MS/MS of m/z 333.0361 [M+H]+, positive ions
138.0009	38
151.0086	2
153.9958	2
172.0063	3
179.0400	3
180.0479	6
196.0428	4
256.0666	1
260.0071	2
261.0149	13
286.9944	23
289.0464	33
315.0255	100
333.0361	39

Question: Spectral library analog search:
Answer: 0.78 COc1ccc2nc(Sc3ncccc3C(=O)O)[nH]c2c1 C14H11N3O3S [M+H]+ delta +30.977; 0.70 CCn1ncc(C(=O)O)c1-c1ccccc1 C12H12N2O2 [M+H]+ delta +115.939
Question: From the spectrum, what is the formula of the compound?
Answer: C15H12N2O3S2
Question: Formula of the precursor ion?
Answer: C15H13N2O3S2+
Question: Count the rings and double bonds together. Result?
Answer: 11
Question: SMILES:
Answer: n1cccc(C(=O)O)c1Sc1nc2ccc(OCC)cc2s1
Question: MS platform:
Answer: Orbitrap ID-X
Question: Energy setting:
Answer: NCE 30%
